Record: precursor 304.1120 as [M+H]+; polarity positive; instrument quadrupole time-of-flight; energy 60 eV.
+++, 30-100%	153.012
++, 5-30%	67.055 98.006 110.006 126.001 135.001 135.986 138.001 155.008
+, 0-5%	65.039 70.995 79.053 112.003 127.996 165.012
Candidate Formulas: C15H17N3O2S (+1.9 ppm), C7H22ClN7S2 (-6.4 ppm), C9H22ClN3O4S (+9.1 ppm); 45 CHNOPSFCl formulas within 10 ppm
Formula: C15H17N3O2S
Smiles: CN(Cc1nc2ccsc2c(=O)[nH]1)C(=O)CC1C=CCC1
